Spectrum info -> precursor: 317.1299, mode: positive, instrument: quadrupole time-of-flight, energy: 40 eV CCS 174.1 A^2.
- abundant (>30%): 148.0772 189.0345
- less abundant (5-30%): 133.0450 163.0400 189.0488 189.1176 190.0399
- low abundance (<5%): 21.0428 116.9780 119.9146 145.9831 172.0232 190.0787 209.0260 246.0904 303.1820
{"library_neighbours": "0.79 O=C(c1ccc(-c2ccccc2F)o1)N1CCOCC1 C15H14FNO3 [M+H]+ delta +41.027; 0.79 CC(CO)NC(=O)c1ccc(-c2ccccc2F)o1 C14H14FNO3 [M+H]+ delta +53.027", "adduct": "[M+H]+", "candidate_formulas": "C17H17FN2O3 (+1.0 ppm), C12H20F4N2OS (-2.0 ppm), C14H21ClF4O (+2.9 ppm), C13H21F4O2P (+3.5 ppm); 52 CHNOPSFCl formulas within 10 ppm", "formula": "C17H17FN2O3", "smiles": "CC1C(=O)NCCCN1C(=O)c1ccc(-c2ccc(F)cc2)o1"}
